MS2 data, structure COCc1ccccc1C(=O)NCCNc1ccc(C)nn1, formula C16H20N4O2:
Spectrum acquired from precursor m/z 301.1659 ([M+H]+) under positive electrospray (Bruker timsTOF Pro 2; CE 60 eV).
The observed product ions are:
#mass,relative abundance,ion
77.0397,0.02,C6H5+
89.0396,0.02,C7H5+
91.0553,1.00,C7H7+
93.0457,0.05,C5H5N2+
95.0614,0.04,C5H7N2+
104.0502,0.05,C7H6N+
108.0692,0.03,
109.0769,0.04,
110.0726,0.17,C5H8N3+
116.0504,0.03,C8H6N+
119.0506,0.26,C8H7O+
132.0450,0.09,C8H6NO+
134.0608,0.03,C8H8NO+
136.0876,0.39,C7H10N3+
149.0607,0.08,C9H9O2+
160.0767,0.03,C10H10NO+
